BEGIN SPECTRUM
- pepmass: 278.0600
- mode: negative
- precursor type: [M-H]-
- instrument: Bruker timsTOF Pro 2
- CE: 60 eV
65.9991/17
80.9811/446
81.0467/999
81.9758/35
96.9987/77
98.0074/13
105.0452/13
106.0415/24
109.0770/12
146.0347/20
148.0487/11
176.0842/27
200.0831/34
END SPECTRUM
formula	C12H13N3O3S
smiles	CCn1nc(C)cc1C(=O)Nc1cc(C(=O)O)cs1
